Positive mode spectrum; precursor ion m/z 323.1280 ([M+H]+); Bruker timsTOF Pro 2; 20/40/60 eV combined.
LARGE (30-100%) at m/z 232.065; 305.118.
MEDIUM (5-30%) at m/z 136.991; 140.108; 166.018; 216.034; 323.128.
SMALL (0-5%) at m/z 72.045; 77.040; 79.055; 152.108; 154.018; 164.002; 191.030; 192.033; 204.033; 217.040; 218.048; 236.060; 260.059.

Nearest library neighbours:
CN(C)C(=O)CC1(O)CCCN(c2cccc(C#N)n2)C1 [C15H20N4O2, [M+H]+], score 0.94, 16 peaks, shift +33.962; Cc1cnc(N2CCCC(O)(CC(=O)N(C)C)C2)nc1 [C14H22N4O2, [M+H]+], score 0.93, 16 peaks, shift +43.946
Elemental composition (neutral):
C15H19ClN4O2
Unsaturation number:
8
Tentative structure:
CN(C)C(=O)CC1(O)CCCN(c2ncc(C#N)cc2Cl)C1
